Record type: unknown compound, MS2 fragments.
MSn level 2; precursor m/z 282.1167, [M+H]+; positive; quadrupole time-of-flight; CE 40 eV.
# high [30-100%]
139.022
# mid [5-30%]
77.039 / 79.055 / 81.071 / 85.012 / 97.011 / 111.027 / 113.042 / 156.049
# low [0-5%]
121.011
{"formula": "C14H19NO3S", "smiles": "CCc1ccsc1C(=O)NC1CCC(C(=O)O)CC1"}
